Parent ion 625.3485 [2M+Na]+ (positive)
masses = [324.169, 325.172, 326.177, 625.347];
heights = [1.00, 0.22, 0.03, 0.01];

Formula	C17H23N3O2
Fragments	324.169 C17H23N3NaO2+
Instrument	Bruker timsTOF Pro 2
Collision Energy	20 eV
Ccs	260.1
